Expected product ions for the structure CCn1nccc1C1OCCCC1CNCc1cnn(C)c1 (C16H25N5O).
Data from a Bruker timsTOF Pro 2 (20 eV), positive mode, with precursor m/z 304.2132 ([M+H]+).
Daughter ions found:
| M/Z | INTENSITY [%] |
| --- | --- |
| 95.0609 | 100 |
| 275.1875 | 58 |
| 193.1343 | 9 |
| 191.1298 | 7 |
| 304.2142 | 7 |
| 181.1340 | 6 |
